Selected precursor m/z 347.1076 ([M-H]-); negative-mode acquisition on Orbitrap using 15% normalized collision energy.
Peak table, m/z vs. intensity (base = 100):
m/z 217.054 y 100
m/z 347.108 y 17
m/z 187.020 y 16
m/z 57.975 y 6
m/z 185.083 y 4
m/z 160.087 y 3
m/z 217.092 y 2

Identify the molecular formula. C18H16N6S
Which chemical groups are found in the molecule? thioether; benzene ring; imidazole
Best-matching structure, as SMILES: c1ccc2c(c1)n1c(SCc3nc4ccccc4[nH]3)nnc1n2CC
